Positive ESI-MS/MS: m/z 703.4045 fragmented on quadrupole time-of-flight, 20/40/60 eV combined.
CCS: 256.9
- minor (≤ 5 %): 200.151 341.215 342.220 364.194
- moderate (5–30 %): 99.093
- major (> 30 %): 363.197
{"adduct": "[2M+Na]+", "formula": "C17H26F2N4O", "smiles": "CC(C)(CC(=O)N1CCN(Cc2nccn2C(F)F)CC1)C1CC1"}
